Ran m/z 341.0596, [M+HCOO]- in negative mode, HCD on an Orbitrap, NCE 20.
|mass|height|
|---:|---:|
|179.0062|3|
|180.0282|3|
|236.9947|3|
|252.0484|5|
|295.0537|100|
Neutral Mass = 296.0620
Formula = C10H11F3N2O5
Precursor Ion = C11H12F3N2O7-
Smiles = O=c1[nH]c(=O)n(C2CC(O)C(CO)O2)cc1C(F)(F)F
Name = Trifluridine
